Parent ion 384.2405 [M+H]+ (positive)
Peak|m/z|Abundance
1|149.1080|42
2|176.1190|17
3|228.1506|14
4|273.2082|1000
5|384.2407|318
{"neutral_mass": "383.2321", "formula": "C21H29N5O2", "smiles": "Cc1nc2c(c(N3CC4CN(C(=O)C5CCNC5=O)CC4(C)C3)n1)CCCC2", "instrument": "Bruker timsTOF Pro 2", "collision_energy": "40 eV", "ccs": "187.5"}
